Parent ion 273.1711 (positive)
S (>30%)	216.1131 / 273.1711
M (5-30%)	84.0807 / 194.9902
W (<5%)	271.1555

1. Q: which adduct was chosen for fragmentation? [M+H]+
2. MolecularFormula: C15H20N4O
3. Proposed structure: COc1ccc2nc(N3CCN(C)CC3)c(C)nc2c1
4. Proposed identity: 6-methoxy-3-methyl-2-(4-methylpiperazin-1-yl)quinoxaline
5. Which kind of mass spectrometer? Orbitrap ID-X
6. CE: 20% (normalized)
